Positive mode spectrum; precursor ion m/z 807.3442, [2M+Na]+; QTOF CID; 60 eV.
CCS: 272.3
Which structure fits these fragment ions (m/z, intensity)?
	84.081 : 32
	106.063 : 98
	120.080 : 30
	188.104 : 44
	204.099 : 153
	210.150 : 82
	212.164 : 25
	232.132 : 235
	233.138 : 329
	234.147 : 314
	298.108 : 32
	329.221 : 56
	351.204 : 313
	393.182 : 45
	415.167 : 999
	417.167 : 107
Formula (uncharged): C20H28N2O4S. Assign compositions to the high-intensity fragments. 234.147 C12H21NNaO2+, 232.132 C12H19NNaO2+, 204.099 C10H15NNaO2+. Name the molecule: 1-{[1-(3-ethoxycyclobutanecarbonyl)piperidin-3-yl]sulfonyl}-2,3-dihydro-1H-indole. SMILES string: CCOC1CC(C(=O)N2CCCC(S(=O)(=O)N3CCc4ccccc43)C2)C1.
